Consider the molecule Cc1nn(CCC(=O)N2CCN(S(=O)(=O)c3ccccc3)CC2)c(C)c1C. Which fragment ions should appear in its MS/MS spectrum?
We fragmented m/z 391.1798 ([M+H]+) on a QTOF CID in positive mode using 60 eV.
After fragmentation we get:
strong (>30%): 111.092 [C6H11N2+]
medium (5-30%): 77.039 [C6H5+] 85.076 [C4H9N2+] 123.092 [C7H11N2+]
weak (<5%): 86.084 [C4H10N2+] 165.102 [C9H13N2O+] 227.085 [C10H15N2O2S+]
